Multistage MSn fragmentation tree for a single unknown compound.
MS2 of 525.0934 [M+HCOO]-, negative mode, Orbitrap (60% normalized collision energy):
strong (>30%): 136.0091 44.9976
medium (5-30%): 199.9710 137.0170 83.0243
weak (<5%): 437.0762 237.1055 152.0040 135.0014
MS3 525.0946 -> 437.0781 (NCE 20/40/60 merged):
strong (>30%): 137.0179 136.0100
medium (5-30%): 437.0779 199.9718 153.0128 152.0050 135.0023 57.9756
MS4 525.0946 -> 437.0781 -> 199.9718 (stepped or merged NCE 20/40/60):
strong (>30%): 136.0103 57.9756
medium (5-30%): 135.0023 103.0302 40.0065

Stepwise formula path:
C21H25N4O6S3- -(C3H4O3)-> C18H21N4O3S3- -(C12H17N2OS)-> C6H4N2O2S2-
Elemental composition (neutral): C20H24N4O4S3. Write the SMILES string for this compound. Cc1nc(-c2cc(S(=O)(=O)N3CCC(C(=O)NCCc4cccs4)CC3)c(C)s2)no1.
